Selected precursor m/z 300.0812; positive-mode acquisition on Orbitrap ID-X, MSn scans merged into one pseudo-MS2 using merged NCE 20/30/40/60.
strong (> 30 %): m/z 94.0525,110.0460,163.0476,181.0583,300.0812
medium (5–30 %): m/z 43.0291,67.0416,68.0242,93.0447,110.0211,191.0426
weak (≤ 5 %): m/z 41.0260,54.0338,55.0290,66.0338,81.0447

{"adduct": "[M+H]+", "formula": "C10H8F3N7O", "smiles": "FC(F)(F)Cn1ccc(Cc2nc(-c3ncn[nH]3)no2)n1"}
